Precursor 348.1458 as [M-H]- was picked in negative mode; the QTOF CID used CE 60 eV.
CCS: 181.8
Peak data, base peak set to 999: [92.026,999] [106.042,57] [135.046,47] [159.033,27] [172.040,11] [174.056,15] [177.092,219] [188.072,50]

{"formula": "C18H23NO6", "smiles": "O=C(O)CC1CN(C(=O)c2cccc(OCC3CCCO3)c2)CCO1"}
